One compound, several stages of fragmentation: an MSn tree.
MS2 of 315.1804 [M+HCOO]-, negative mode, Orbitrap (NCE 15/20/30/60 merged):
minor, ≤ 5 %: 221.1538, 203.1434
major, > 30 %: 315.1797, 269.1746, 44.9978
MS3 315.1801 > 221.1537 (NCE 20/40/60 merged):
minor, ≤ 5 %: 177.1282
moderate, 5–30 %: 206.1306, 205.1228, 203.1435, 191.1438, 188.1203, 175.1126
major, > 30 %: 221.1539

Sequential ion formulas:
C16H27O6- -(C2H6O4)-> C14H21O2-
{"formula": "C15H26O4", "class": "Organooxygen compounds / Alcohols and polyols", "smiles": "OCC1(O)C(CO)=CC(O)C2C(C)(C)CCCC21C", "name": "12-Hydroxy-6-epi-albrassitriol", "main_family": "Trichocomaceae"}
